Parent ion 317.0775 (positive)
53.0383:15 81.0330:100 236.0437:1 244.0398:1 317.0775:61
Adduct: [M+H]+
Formula: C16H16N2OS2
Fragments: 81.0330 C5H5O+, 53.0383 C4H5+
Smiles: CC1CCc2c(sc3ncnc(SCc4ccco4)c23)C1
Instrument: Orbitrap ID-X
Collision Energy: stepped or merged NCE 20/30/60
